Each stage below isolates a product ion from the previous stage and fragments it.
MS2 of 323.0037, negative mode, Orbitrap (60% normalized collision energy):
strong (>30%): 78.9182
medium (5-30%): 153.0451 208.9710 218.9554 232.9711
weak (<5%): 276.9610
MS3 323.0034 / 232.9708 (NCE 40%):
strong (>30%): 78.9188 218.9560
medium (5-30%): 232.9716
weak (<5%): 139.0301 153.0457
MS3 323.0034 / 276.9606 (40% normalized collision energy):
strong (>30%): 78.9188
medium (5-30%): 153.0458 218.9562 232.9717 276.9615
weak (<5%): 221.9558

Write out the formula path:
C13H12BrN2O3-, minus C3H6O3 gives C10H6BrN2-
C13H12BrN2O3-, minus C2H6O gives C11H6BrN2O2-
Precursor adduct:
[M-H]-
Based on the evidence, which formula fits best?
C13H13BrN2O3
Can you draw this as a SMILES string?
CCOC(=O)c1[nH]c2ccc(Br)cc2c1NC(C)=O
